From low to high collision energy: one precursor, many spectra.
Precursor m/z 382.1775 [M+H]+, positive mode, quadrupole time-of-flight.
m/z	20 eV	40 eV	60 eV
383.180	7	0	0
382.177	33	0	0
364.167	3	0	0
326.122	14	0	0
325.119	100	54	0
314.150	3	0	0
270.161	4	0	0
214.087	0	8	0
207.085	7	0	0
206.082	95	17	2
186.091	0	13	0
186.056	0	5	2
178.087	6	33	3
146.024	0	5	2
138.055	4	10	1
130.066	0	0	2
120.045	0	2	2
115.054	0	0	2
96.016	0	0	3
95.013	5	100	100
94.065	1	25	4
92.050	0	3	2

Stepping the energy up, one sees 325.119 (C18H17N2O4+) lose its lead to 95.013 (C5H3O2+).
Fragments	325.119 C18H17N2O4+, 206.082 C11H12NO3+, 186.091 C12H12NO+, 178.087 C10H12NO2+, 95.013 C5H3O2+, 94.065 C6H8N+
Formula	C21H23N3O4
Smiles	O=C(NC1CC1)c1cccc(NC(=O)C2CCCN(C(=O)c3ccco3)C2)c1
Name	N-[3-(cyclopropylcarbamoyl)phenyl]-1-(furan-2-carbonyl)piperidine-3-carboxamide
